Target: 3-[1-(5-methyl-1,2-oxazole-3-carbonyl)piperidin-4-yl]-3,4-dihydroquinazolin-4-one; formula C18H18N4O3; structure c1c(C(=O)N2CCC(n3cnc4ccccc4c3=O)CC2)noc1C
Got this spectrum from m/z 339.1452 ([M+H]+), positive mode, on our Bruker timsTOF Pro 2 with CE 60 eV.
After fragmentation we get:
77.039; 0.04 / 82.065; 0.06 / 84.081; 0.03 / 92.049; 0.11 / 102.034; 0.06 /
104.050; 0.08 / 110.024; 1.00 / 110.060; 0.05 / 120.045; 0.11 / 129.045; 0.06 /
130.030; 0.16 / 147.056; 0.62
